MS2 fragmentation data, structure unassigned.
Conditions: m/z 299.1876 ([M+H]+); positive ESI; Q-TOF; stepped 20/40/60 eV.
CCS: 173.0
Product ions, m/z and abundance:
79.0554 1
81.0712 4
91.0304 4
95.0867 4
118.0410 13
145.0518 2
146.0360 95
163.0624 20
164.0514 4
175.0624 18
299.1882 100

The [M+H]+ assignment implies a neutral mass of 299.1876 - 1.0073 = 298.1803 Da.
Within 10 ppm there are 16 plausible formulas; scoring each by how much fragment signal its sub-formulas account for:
C9H24ClFN8 +2.3 ppm, 11%
C17H22N4O +3.2 ppm, 90%
C9H26N6O3S +5.4 ppm, 3%
C10H19FN10 +8.4 ppm, 8%
The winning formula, C17H22N4O, shows a +3.2 ppm deviation and RDBE 9.
Consistent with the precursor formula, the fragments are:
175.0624 C8H7N4O+, loss of C9H16
163.0624 C7H7N4O+, loss of C10H16
146.0360 C7H4N3O+, loss of C10H19N
118.0410 C6H4N3+, loss of C11H19NO
95.0867 C7H11+, loss of C10H12N4O
81.0712 C6H9+, loss of C11H14N4O
Give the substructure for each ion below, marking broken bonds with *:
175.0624 *CN(*)C(=O)c1cn2cccnc2n1
163.0624 *N(*)C(=O)c1cn2cccnc2n1
146.0360 *C(=O)c1cn2cccnc2n1
118.0410 *c1cn2cccnc2n1
Structure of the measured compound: 1-{imidazo[1,2-a]pyrimidine-2-carbonyl}-4-methyl-decahydroquinoline, C17H22N4O, n12cccnc1nc(C(=O)N1CCC(C)C3CCCCC31)c2.
